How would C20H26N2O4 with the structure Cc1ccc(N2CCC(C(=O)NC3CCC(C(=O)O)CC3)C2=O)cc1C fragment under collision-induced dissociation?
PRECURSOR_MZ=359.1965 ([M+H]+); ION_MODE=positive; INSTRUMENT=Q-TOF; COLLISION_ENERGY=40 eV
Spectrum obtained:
81.0701 25 C6H9+
126.0915 19 C7H12NO+
146.0603 11 C9H8NO+
160.1123 5 C11H14N+
188.1075 53 C12H14NO+
215.1184 54 C13H15N2O+
216.1025 100 C13H14NO2+
233.1282 4 C13H17N2O2+
